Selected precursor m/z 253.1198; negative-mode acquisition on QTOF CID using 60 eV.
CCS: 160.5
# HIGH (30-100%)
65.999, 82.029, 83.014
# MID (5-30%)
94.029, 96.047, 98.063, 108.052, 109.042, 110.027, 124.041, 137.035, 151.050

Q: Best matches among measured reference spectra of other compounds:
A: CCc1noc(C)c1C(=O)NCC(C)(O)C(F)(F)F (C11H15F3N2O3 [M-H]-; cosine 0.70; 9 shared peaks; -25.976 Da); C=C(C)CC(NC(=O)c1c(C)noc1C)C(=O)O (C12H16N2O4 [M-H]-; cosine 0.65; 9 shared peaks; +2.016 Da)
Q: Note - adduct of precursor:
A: [M-H]-
Q: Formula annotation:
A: C12H18N2O4
Q: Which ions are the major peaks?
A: 151.050 C7H7N2O2-; 83.014 C4H3O2-; 82.029 C4H4NO-
Q: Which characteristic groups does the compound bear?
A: carboxylic acid, amide
Q: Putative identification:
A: (2S,3S)-2-[(3,5-dimethyl-1,2-oxazol-4-yl)formamido]-3-methylpentanoic acid
Q: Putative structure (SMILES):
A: CCC(C)C(NC(=O)c1c(C)noc1C)C(=O)O
